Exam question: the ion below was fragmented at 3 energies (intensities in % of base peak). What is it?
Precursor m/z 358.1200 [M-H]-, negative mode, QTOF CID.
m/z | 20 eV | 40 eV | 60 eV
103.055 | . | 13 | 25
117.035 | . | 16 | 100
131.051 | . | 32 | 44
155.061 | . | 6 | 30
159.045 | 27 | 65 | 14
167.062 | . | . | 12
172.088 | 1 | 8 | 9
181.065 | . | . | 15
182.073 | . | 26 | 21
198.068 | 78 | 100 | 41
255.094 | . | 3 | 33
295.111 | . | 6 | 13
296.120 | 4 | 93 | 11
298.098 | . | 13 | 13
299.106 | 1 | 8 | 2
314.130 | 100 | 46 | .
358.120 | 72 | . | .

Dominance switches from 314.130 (C20H16N3O-) to 117.035 (C8H5O-) across the collision energy range.
What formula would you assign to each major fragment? 314.130 C20H16N3O-; 298.098 C19H12N3O-; 198.068 C11H8N3O-; 182.073 C11H8N3-; 159.045 C10H7O2-; 155.061 C10H7N2-; 131.051 C9H7O-; 117.035 C8H5O-
Predicted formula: C21H17N3O3
Structure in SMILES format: Cc1ccc(-c2ncc[nH]2)cc1NC(=O)c1c(C)c2ccccc2oc1=O
Which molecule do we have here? N-[5-(1H-imidazol-2-yl)-2-methylphenyl]-4-methyl-2-oxo-2H-chromene-3-carboxamide
